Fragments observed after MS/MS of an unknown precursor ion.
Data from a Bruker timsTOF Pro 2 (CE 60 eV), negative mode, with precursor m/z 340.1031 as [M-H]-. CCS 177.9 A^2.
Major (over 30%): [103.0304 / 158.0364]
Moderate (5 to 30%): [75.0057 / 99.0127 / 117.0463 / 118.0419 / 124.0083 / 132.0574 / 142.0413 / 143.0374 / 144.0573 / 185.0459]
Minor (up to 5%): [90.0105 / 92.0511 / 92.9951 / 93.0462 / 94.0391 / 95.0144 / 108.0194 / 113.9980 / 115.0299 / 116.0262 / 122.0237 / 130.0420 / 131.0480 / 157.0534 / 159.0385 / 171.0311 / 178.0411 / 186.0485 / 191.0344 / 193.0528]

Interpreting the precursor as [M-H]- gives M = 340.1031 + 1.0073, i.e. 341.1104 Da.
Within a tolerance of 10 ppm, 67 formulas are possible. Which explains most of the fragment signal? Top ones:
C14H14F3N5O2 +1.2 ppm, 99%
C10H16N9O3P -2.9 ppm, 99%
C11H16ClN9O2 -3.4 ppm, 98%
C17H13F2N5O +4.6 ppm, 98%
On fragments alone C14H14F3N5O2 and C10H16N9O3P are a draw. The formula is C14H14F3N5O2 (+1.2 ppm, RDBE 9).
Going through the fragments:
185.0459 C9H5N4O-, loss of C5H8F3NO
142.0413 C8H4N3-, loss of C6H9F3N2O2
108.0194 C4H2N3O-, loss of C10H11F3N2O
75.0057 C3HF2-, loss of C11H12FN5O2
Putative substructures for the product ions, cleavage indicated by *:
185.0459 *C(=O)Nc1cnn(-c2ccncc2)c1
142.0413 *c1cnn(-c2ccncc2)c1
108.0194 *C(=O)Nc1cnn(*)c1
Conclusion: 3-methoxy-N-[1-(pyridin-4-yl)-1H-pyrazol-4-yl]-3-(trifluoromethyl)azetidine-1-carboxamide, C14H14F3N5O2, COC1(C(F)(F)F)CN(C(=O)Nc2cnn(-c3ccncc3)c2)C1.
